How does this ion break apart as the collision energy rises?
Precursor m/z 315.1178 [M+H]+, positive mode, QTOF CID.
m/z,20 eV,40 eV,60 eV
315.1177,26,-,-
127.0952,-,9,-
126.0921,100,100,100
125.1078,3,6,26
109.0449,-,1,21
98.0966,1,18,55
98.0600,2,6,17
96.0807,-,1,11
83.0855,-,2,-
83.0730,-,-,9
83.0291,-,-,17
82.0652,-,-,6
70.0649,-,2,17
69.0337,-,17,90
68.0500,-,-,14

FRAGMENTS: 126.0921 C7H12NO+; 125.1078 C7H13N2+; 109.0449 C7H6F+; 98.0966 C6H12N+; 98.0600 C5H8NO+; 96.0807 C6H10N+; 70.0649 C4H8N+; 69.0337 C4H5O+
FORMULA: C14H19FN2O3S
SMILES: Cc1ccc(S(=O)(=O)NC(C)CN2CCCC2=O)c(F)c1
NAME: 2-fluoro-4-methyl-N-[1-(2-oxopyrrolidin-1-yl)propan-2-yl]benzene-1-sulfonamide
